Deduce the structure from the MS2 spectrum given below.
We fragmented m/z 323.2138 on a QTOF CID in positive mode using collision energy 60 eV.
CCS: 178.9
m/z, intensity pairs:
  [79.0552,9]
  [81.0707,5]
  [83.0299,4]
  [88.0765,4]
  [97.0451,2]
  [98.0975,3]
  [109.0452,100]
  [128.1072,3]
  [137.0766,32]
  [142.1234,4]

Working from [M+H]+: M = 323.2138 - 1.0073 = 322.2065 Da.
Of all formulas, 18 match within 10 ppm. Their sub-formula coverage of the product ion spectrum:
C18H27FN2O2 +2.7 ppm, 100%
C11H24F2N8O +7.5 ppm, 20%
C23H27F -9.8 ppm, 92%
For C18H27FN2O2, m/z 88.0765 corresponds to C4H10NO+; C23H27F offers no such fragment.
Consensus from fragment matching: C18H27FN2O2 (+2.7 ppm error, RDBE 6).
MS2 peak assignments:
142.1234 C8H16NO+, loss of C10H12FNO
137.0766 C9H10F+, loss of C9H18N2O2
128.1072 C7H14NO+, loss of C11H14FNO
109.0452 C7H6F+, loss of C11H22N2O2; fluorobenzyl
88.0765 C4H10NO+, loss of C14H18FNO
81.0707 C6H9+, loss of C12H19FN2O2
For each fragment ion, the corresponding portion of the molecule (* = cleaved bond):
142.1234 *CC1CCCCN1CCO
137.0766 *C(C)(C)c1ccc(F)cc1
128.1072 *C1CCCCN1CCO
88.0765 *CCN(*)CCO
Taken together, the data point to CC(C)(C(=O)NCC1CCCCN1CCO)c1ccc(F)cc1 (C18H27FN2O2).
Remember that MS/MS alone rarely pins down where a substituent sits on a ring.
